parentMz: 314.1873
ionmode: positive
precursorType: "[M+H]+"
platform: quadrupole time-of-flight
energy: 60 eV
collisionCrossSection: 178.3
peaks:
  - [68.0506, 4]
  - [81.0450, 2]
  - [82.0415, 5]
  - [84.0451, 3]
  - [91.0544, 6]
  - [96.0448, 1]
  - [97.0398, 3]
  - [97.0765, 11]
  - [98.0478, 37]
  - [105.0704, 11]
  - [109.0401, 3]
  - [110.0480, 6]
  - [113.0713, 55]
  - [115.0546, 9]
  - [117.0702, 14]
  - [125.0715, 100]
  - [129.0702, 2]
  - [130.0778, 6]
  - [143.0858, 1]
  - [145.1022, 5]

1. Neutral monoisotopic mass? 313.1790
2. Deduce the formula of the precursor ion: C18H24N3O2+
3. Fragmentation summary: 125.0715 C6H9N2O+, 117.0702 C9H9+, 113.0713 C5H9N2O+, 105.0704 C8H9+, 98.0478 C4H6N2O+
4. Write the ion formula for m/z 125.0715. C6H9N2O+
5. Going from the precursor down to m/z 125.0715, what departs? C12H15NO
6. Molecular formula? C18H23N3O2
7. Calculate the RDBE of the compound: 9
8. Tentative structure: COc1nn(C)cc1CNC(=O)C1(c2cccc(C)c2)CCC1
